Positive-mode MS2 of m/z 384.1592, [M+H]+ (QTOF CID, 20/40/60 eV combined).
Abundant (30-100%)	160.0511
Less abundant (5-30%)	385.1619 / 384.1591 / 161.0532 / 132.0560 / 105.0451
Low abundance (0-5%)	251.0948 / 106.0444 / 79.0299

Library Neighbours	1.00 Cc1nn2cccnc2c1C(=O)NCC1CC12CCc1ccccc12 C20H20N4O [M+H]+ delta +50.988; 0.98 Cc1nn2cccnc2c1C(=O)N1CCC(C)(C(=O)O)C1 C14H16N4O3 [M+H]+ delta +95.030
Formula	C20H22ClN5O
Smiles	Cc1ccc(Cl)cc1N1CCC(CNC(=O)c2c(C)nn3cccnc23)C1
